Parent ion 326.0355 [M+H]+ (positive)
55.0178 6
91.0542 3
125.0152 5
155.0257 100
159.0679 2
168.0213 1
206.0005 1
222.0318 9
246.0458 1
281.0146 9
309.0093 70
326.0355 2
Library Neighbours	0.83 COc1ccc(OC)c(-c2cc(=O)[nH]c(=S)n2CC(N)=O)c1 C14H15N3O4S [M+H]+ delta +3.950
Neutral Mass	325.0288
Formula	C13H12ClN3O3S
Diagnostic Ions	125.0152 = chlorobenzyl
Smiles	COc1ccc(Cl)cc1-c1cc(=O)[nH]c(=S)n1CC(N)=O
Instrument	Orbitrap ID-X
Collision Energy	merged NCE 15/20/60
